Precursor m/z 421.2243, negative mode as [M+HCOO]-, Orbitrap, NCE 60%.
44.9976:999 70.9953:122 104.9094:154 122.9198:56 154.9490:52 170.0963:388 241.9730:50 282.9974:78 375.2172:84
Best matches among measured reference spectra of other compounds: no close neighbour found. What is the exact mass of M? 376.2263. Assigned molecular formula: C23H28N4O.
